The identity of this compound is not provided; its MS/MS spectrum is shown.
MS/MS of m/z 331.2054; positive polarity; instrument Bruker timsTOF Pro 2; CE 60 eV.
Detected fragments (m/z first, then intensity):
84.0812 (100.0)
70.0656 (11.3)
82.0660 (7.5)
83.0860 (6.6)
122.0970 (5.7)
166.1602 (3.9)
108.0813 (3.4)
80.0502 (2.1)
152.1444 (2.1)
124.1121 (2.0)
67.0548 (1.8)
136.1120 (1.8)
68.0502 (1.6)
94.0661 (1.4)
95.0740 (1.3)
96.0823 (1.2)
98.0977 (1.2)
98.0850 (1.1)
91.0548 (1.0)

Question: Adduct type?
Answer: [M+H]+
Question: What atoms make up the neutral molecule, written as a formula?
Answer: C16H30N2O3S
Question: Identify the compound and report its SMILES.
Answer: COCC1(S(=O)(=O)NCC2CCCN2C2CCCCC2)CC1
